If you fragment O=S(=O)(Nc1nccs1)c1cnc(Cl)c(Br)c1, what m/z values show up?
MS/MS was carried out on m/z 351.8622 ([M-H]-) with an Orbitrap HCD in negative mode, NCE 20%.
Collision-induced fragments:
78.918:9 189.905:8 207.973:8 253.867:89 253.912:5 260.888:17 287.898:64 351.860:100
